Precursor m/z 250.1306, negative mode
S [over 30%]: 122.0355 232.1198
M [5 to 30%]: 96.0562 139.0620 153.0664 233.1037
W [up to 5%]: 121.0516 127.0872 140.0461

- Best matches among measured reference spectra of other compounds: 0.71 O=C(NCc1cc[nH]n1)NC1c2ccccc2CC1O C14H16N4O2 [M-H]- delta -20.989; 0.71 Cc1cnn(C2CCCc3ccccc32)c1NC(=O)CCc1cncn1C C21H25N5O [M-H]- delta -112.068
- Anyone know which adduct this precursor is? [M-H]-
- Which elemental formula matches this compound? C11H17N5O2
- What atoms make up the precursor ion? C11H16N5O2-
- Report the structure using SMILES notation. Cc1nc(CC(=O)N2CCCCC2C(N)=O)n[nH]1
- Which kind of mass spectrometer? Orbitrap ID-X
- CE: NCE 30%
